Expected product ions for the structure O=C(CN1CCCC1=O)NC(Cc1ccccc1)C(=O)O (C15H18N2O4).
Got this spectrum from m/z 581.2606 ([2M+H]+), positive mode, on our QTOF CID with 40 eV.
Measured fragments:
(98.0611, 307) <C5H8NO+>
(126.0556, 999) <C6H8NO2+>
(245.1291, 128) <C14H17N2O2+>
(273.1241, 56) <C15H17N2O3+>
(291.1354, 512) <C15H19N2O4+>
Collision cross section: 225.8
